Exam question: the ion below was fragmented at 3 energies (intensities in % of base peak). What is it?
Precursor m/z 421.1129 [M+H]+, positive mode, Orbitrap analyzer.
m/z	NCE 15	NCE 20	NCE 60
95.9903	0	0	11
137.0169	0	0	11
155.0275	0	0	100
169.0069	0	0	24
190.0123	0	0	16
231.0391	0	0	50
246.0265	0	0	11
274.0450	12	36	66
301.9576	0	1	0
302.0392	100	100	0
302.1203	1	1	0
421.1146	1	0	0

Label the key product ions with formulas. 302.0392 C14H9FN3O2S+; 274.0450 C13H9FN3OS+
Formula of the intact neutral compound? C22H17FN4O2S
SMILES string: Cc1nc2c(=O)n(CC(=O)N3CCc4ccccc43)nc(-c3ccc(F)cc3)c2s1
